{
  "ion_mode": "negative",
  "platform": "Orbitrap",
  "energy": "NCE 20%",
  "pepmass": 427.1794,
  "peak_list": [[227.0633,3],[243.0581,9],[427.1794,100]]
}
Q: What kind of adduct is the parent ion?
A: [M-H]-
Q: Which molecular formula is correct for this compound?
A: C22H28N4O3S
Q: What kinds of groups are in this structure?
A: lactam, ketone, tertiary amine, pyridine, thiazole
Q: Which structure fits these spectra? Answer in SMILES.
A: CCN(CC)CCCN1C(=O)C(O)=C(C(=O)c2sc(C)nc2C)C1c1ccncc1
